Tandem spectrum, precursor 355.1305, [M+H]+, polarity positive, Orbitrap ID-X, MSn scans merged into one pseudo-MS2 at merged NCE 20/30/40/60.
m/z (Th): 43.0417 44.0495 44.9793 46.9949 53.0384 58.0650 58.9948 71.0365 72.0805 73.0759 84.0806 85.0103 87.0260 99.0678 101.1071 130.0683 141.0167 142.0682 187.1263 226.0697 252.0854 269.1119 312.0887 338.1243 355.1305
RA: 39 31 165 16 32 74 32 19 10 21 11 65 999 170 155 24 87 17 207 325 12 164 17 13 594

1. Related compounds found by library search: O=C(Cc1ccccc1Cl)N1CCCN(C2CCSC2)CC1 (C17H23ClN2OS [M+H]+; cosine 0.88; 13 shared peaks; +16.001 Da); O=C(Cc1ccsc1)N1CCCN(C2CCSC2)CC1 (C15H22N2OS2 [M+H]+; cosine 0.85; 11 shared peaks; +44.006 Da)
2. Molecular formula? C17H23FN2OS2
3. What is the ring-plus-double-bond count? 7
4. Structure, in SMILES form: O=C(CSc1ccc(F)cc1)N1CCCN(C2CCSC2)CC1
5. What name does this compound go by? 2-[(4-fluorophenyl)sulfanyl]-1-[4-(thiolan-3-yl)-1,4-diazepan-1-yl]ethan-1-one
